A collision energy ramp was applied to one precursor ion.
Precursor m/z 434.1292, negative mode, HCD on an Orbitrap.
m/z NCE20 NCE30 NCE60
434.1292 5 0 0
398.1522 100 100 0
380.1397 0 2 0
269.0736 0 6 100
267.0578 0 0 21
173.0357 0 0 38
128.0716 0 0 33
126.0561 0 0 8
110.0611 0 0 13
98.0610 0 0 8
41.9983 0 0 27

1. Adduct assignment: [M+Cl]-
2. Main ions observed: 398.1522 C21H21FN3O4-, 173.0357 C9H5N2O2-, 128.0716 C6H10NO2-, 110.0611 C6H8NO-, 41.9983 CNO-
3. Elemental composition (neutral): C21H22FN3O4
4. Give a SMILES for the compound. NC(=O)C1(CNC(=O)c2cccc(NC(=O)c3ccc(F)cc3)c2)CCOCC1
